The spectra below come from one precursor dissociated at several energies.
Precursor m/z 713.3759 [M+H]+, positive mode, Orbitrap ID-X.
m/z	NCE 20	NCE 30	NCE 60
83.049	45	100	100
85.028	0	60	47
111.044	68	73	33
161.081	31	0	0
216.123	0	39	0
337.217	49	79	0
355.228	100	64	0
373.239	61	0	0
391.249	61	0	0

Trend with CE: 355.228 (C23H31O3+) dominant early, 83.049 (C5H7O+) dominant late.
{"fragments": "391.249 C23H35O5+, 373.239 C23H33O4+, 355.228 C23H31O3+, 337.217 C23H29O2+, 161.081 C7H13O4+, 111.044 C6H7O2+, 85.028 C4H5O2+, 83.049 C5H7O+", "formula": "C36H56O14", "smiles": "COC1C(O)C(C)OC(OC2C(CO)OC(OC3CC(O)C4(C)C(CCC5C4CCC4(C)C(C6=CC(=O)OC6)CCC54O)C3)C(O)C2O)C1O"}
